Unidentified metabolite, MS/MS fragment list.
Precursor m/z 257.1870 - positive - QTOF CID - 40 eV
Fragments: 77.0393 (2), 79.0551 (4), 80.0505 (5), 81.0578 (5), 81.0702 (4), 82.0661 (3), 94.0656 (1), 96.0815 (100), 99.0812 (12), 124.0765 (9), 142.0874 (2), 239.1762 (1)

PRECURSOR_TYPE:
[M+H]+
neutral_monoisotopic_mass:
256.1787
Can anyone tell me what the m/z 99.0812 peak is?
C6H11O+
Precursor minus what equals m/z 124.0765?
C6H15NO2
Which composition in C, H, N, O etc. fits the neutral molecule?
C13H24N2O3
List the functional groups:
amide, alcohol, secondary amine, piperidine
Top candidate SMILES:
O=C(CC1(O)CCCNC1)NCC1CCOCC1
Which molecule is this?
2-(3-hydroxypiperidin-3-yl)-N-[(oxan-4-yl)methyl]acetamide
